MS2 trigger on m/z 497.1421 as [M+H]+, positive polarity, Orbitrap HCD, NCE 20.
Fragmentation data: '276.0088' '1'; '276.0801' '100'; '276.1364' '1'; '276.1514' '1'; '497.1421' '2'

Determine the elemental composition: C23H24N6O3S2. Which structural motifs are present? ketone; methoxy; thioether; benzene ring. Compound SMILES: COc1ccc(-c2nnc(SCC(=O)CSc3nnc(-c4ccc(OC)cc4)n3C)n2C)cc1.
